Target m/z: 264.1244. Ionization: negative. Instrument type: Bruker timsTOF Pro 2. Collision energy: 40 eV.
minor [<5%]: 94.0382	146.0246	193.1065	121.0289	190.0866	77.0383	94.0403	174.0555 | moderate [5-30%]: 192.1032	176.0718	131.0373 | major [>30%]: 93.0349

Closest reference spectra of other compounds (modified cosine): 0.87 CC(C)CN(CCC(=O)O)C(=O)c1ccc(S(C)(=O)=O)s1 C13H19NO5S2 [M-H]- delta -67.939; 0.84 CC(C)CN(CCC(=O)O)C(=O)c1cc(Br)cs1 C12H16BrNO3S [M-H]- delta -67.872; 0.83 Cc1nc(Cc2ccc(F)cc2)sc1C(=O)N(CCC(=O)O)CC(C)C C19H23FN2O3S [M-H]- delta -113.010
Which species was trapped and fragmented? [M-H]-
MolecularFormula: C14H19NO4
Fragment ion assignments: 192.1032 C11H14NO2-, 176.0718 C10H10NO2-, 93.0349 C6H5O-
Rings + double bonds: 6
Chemical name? (2S)-2-[(2-ethoxyphenyl)formamido]-3-methylbutanoic acid
2D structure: CCOc1ccccc1C(=O)NC(C(=O)O)C(C)C
